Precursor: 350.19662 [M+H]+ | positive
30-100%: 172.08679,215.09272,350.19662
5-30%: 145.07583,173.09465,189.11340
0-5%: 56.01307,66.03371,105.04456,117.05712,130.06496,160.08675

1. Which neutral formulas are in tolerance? C12H24F5N5O (-2.2 ppm), C20H23N5O (-2.6 ppm), C14H28ClF4N3 (-4.1 ppm), C17H32FNOS2 (-4.6 ppm), C14H27F4NO4 (+4.9 ppm); 15 CHNOPSFCl formulas within 5 ppm
2. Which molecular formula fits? C20H23N5O
3. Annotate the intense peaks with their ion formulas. 215.09272 C11H11N4O+, 173.09465 C10H11N3+, 172.08679 C10H10N3+
4. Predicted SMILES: Cn1nc(-c2cccnc2)cc1CNC(=O)NCCCc1ccccc1
5. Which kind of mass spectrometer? Orbitrap ID-X, MSn scans merged into one pseudo-MS2
6. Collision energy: stepped or merged NCE 20/40/45/60
